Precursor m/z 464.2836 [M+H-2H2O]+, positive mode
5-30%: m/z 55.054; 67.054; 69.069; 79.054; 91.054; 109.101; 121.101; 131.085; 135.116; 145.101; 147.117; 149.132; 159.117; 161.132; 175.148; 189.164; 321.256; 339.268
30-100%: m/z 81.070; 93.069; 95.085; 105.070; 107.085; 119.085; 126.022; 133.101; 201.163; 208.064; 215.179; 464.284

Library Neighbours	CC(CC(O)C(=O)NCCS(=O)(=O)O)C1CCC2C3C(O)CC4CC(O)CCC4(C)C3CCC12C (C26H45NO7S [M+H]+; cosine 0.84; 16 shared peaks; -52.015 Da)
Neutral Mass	499.2968
Candidate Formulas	C26H45NO6S (+1.4 ppm), C23H44ClF2N3O4 (-2.8 ppm), C25H40F3N5S (+3.6 ppm); 54 CHNOPSFCl formulas within 5 ppm
Formula	C26H45NO6S
Fragments	215.179 C16H23+, 208.064 C7H14NO4S+, 201.163 C15H21+, 126.022 C2H8NO3S+, 107.085 C8H11+, 95.085 C7H11+, 93.069 C7H9+, 81.070 C6H9+
Rdbe	5
Class	Bile acids, alcohols and derivatives
Smiles	CC(CCC(=O)NCCS(=O)(=O)O)C1CCC2C3C(O)CC4CC(O)CCC4(C)C3CCC12C
Instrument	Orbitrap ID-X
Collision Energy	stepped or merged NCE 20/30/60
